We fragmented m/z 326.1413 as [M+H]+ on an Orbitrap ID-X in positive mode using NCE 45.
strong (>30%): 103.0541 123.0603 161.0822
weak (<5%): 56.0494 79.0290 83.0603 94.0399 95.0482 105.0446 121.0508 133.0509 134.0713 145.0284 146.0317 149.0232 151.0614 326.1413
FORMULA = C17H16FN5O
SMILES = O=C(NCCc1ccc(F)cc1)c1ccc2nnc(C3CC3)n2n1
